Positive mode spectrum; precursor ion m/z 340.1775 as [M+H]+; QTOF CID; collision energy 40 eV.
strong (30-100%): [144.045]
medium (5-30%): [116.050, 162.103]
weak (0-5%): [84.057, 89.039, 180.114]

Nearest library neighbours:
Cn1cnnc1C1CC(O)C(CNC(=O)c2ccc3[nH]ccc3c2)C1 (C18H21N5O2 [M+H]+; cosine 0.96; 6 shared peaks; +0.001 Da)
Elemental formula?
C18H21N5O2
What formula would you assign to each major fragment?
162.103 C9H12N3+; 144.045 C9H6NO+; 116.050 C8H6N+
What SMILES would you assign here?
c1cc2c(C(=O)NCC3CC(c4nncn4C)CC3O)cccc2[nH]1
